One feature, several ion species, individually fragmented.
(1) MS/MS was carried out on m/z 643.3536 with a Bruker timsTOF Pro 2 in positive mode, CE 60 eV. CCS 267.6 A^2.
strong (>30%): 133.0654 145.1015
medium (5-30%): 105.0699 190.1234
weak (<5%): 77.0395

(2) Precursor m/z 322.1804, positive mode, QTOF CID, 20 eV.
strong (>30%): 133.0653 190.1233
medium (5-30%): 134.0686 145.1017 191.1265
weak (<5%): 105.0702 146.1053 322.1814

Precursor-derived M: 321.1732 from 643.3536 as [2M+H]+, 321.1731 from 322.1804 as [M+H]+.
Question: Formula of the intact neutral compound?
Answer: C21H23NO2
Question: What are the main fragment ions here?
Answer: from the [2M+H]+ precursor, 190.1234 C12H16NO+; 145.1015 C11H13+; 133.0654 C9H9O+; 105.0699 C8H9+
Question: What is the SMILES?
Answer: O=C(Cc1ccc2c(c1)CCCC2)NC1CCOc2ccccc21
